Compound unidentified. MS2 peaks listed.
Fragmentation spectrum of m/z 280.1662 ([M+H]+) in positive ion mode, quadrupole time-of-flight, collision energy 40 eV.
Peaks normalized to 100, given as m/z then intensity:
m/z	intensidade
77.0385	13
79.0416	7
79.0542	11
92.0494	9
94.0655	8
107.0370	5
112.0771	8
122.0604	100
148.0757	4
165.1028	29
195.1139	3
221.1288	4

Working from [M+H]+: M = 280.1662 - 1.0073 = 279.1589 Da.
Within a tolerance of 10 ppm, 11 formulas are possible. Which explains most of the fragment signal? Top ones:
C14H21N3O3 +2.3 ppm, 96%
C12H23F2N3S +3.0 ppm, 13%
C8H22N7O2P +6.0 ppm, 35%
C12H18FN7 -6.6 ppm, 40%
C14H21F4N -7.5 ppm, 13%
C14H21N3O3 accounts for m/z 221.1288 as C12H17N2O2+, something the runner-up C12H18FN7 cannot do.
C14H21N3O3 accounts for the largest share of fragment intensity and is selected (+2.3 ppm, RDBE 6).
Here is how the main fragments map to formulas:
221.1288 C12H17N2O2+, loss of C2H5NO
165.1028 C9H13N2O+, loss of C5H9NO2
122.0604 C7H8NO+, loss of C7H14N2O2
112.0771 C6H10NO+, loss of C8H12N2O2
107.0370 C6H5NO+, loss of C8H17N2O2
94.0655 C6H8N+, loss of C8H14N2O3
92.0494 C6H6N+, loss of C8H16N2O3
79.0416 C5H5N+, loss of C9H17N2O3
77.0385 C6H5+, loss of C8H17N3O3
The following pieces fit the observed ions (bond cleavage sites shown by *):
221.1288 *CC1CN(Cc2cccc(OC)n2)CCO1
122.0604 *Cc1cccc(OC)n1
112.0771 *CC1CN(C*)CCO1
107.0370 *c1cccc(OC)n1
In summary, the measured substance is COc1cccc(CN2CCOC(CNC(C)=O)C2)n1, of composition C14H21N3O3.
